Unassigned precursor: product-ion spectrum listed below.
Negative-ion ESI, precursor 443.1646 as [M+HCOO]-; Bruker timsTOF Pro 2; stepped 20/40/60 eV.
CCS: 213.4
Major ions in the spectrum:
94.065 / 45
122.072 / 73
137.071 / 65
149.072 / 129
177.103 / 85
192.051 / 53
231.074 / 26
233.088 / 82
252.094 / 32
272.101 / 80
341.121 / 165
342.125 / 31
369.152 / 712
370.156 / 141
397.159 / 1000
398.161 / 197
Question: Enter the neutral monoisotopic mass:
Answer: 398.1667
Question: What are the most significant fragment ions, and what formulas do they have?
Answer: 397.159 C20H19F2N6O-, 233.088 C13H11F2N2-, 149.072 C8H9N2O-, 122.072 C6H8N3-
Question: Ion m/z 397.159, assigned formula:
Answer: C20H19F2N6O-
Question: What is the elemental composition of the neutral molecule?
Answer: C20H20F2N6O
Question: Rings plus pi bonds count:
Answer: 13
Question: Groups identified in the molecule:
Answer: amide, benzene ring, imidazole, aryl fluoride
Question: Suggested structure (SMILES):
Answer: O=C(NC1CCc2nc(-c3ccc(F)cc3F)cn2C1)c1cn(C2CCC2)nn1
